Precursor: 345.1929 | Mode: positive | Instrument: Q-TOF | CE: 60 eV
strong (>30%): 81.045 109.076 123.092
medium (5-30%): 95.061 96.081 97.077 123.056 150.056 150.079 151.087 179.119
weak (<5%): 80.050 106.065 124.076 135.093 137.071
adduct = [M+H]+
neutral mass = 344.1848
candidate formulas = C18H24N4O3 (+2.3 ppm), C17H29ClN2O3 (-3.0 ppm), C15H28ClF3N2O (+4.1 ppm), C13H30F2N4S2 (-6.9 ppm); 41 CHNOPSFCl formulas within 10 ppm
formula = C18H24N4O3
fragments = 179.119 C10H15N2O+; 151.087 C8H11N2O+; 123.092 C7H11N2+; 109.076 C6H9N2+; 81.045 C4H5N2+
smiles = CCn1cc(C2OCCCC2NC(=O)c2noc3c2CCCC3)cn1
name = rac-N-[(2R,3S)-2-(1-ethyl-1H-pyrazol-4-yl)oxan-3-yl]-4,5,6,7-tetrahydro-1,2-benzoxazole-3-carboxamide
